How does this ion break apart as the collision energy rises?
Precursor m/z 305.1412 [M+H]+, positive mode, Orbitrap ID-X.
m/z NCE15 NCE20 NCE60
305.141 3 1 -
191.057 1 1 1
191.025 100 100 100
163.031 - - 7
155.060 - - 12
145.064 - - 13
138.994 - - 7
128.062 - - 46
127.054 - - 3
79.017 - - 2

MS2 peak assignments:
191.025 C11H8ClO+, 145.064 C10H9O+, 128.062 C10H8+
Suggest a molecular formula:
C17H21ClN2O
Which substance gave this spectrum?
1-[5-(3-chlorophenyl)furan-2-yl]-N-(piperidin-4-ylmethyl)methanamine
Can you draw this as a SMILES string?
Clc1cccc(-c2ccc(CNCC3CCNCC3)o2)c1
